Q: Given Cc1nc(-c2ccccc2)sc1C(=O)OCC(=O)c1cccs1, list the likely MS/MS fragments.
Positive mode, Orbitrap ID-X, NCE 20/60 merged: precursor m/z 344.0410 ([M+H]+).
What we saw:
strong (>30%): 344.0405 [C17H14NO3S2+] 220.0425 [C11H10NO2S+] 97.0104 [C5H5S+]
medium (5-30%): 176.0527 [C10H10NS+] 121.0105 104.0493
weak (<5%): 73.0104 174.0371 [C10H8NS+] 70.9948 202.0318 [C11H8NOS+] 175.0450 [C10H9NS+]
